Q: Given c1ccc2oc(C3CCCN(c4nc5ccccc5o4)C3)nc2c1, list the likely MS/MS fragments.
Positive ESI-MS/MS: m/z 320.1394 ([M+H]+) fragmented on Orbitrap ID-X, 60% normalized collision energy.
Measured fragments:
```
120.044;5 "C7H6NO+"
132.044;5 "C8H6NO+"
135.055;4 "C7H7N2O+"
146.060;3 "C9H8NO+"
147.055;3 "C8H7N2O+"
158.060;3 "C10H8NO+"
158.096;7 "C11H12N+"
160.076;5 "C10H10NO+"
161.071;3 "C9H9N2O+"
168.081;3 "C12H10N+"
170.060;6 "C11H8NO+"
171.068;10 "C11H9NO+"
172.076;5 "C11H10NO+"
184.076;3 "C12H10NO+"
186.091;100 "C12H12NO+"
201.102;21 "C12H13N2O+"
```
